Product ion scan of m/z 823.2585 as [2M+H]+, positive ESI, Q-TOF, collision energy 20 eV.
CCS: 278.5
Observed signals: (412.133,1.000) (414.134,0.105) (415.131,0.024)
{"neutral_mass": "411.1253", "formula": "C21H21N3O4S"}
